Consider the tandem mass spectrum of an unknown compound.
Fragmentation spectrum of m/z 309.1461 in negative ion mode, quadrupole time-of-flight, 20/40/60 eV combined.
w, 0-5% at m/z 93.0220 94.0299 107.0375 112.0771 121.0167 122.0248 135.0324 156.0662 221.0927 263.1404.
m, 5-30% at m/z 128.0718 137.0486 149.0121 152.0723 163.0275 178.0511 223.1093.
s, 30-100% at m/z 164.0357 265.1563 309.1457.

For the [M-H]- case the neutral comes to 309.1461 + 1.0073 = 310.1534 Da.
29 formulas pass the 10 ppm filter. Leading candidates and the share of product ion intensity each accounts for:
C15H22N2O5 +1.6 ppm, 97%
C13H24F2N2O2S +2.3 ppm, 96%
C9H23N6O4P +5.0 ppm, 73%
Equal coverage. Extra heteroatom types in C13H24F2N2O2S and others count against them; C15H22N2O5 stands (+1.6 ppm, RDBE 6).
Working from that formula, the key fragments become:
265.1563 C14H21N2O3-, loss of carbon dioxide (CO2)
223.1093 C11H15N2O3-, loss of C4H6O2
221.0927 C11H13N2O3-, loss of C4H8O2
178.0511 C9H8NO3-, loss of C6H13NO2
164.0357 C8H6NO3-, loss of C7H15NO2
163.0275 C8H5NO3-, loss of C7H16NO2
152.0723 C8H10NO2-, loss of C7H11NO3
137.0486 C7H7NO2-, loss of C8H14NO3
128.0718 C6H10NO2-, loss of C9H11NO3
Parts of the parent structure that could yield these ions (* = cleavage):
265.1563 *C(CC)N(C)CC(=O)Nc1cc(OC)cc(OC)c1
223.1093 *N(C)CC(=O)Nc1cc(OC)cc(OC)c1
221.0927 *N(C)CC(=O)Nc1cc(OC)cc(OC)c1
178.0511 *C(=O)Nc1cc(OC)cc(OC)c1
Identity: 2-({[(3,5-dimethoxyphenyl)carbamoyl]methyl}(methyl)amino)butanoic acid, C15H22N2O5, structure CCC(C(=O)O)N(C)CC(=O)Nc1cc(OC)cc(OC)c1.
